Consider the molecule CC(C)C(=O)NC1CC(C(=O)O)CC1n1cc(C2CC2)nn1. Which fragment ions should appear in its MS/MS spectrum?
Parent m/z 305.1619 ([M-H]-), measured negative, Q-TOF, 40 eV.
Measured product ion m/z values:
108.056	999	C5H6N3-
86.061	736	C4H8NO-
163.124	611
121.078	73	C7H9N2-
81.046	42
207.113	36
97.076	22
Collision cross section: 175.4
